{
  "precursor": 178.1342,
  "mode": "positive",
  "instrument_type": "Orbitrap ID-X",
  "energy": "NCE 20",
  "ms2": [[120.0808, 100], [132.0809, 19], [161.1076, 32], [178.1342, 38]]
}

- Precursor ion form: [M+H]+
- Which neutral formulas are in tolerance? C10H15N3 (+1.8 ppm), C7H16FN3O (-4.6 ppm)
- So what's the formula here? C10H15N3
- Name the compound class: Benzenoids > Benzene and substituted derivatives > Phenylmethylamines
- Molecular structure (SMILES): CC(N)=NCc1cccc(CN)c1
